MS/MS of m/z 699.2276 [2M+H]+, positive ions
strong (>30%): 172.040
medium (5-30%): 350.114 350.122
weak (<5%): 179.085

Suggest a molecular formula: C16H19N3O4S. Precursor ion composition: C32H39N6O8S2+. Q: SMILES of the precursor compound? CS(=O)(=O)NC1CCCN(C(=O)c2cc3ccccc3[nH]c2=O)C1. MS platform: Bruker timsTOF Pro 2. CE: 60 eV. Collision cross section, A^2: 245.0.
